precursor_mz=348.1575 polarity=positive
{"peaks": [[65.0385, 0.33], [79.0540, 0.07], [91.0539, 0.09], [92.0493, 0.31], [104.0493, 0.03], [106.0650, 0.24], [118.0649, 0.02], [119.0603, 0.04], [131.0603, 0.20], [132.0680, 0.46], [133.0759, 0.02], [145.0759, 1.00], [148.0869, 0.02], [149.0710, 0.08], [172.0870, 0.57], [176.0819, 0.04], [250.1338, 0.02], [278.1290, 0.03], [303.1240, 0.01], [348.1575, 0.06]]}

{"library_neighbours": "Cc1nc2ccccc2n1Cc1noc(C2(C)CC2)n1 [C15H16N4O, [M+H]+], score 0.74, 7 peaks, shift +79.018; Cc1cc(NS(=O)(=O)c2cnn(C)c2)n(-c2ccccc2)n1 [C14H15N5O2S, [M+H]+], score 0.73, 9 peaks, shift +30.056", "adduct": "[M+H]+", "candidate_formulas": "C11H23F2N3O7 (-0.5 ppm), C15H18FN7O2 (-1.1 ppm), C18H17N7O (+2.2 ppm), C13H27ClFNO6 (-2.5 ppm), C10H21N9O3S (+4.1 ppm); 33 CHNOPSFCl formulas within 5 ppm", "formula": "C18H17N7O", "class": "Phenylacetamides", "groups": "amide; benzene ring; imidazole", "smiles": "O=C(NCCc1nc2ccccc2[nH]1)C(c1ccccc1)n1cnnn1", "instrument": "Orbitrap ID-X, MSn scans merged into one pseudo-MS2", "collision_energy": "NCE 15/20/40/60 merged"}
